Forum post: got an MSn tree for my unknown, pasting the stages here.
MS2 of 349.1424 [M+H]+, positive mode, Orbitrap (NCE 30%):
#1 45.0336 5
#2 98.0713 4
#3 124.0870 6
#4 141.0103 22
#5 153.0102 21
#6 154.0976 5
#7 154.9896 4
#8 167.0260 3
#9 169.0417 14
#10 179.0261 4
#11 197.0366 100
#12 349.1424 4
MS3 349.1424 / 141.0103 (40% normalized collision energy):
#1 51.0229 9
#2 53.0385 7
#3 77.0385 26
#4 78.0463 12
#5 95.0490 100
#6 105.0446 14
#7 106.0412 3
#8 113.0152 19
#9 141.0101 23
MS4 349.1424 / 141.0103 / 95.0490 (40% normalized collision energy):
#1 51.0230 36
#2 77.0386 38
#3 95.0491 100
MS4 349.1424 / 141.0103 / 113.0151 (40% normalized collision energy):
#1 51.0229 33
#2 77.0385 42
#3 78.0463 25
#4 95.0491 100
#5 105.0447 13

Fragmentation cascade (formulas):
C17H22ClN4O2+, minus C10H16N4O gives C7H6ClO+, minus CO gives C6H6Cl+
Molecular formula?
C17H21ClN4O2
Tentative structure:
CCCOc1ccc(Cl)cc1C(=O)N1CC(n2nc(C)nc2C)C1
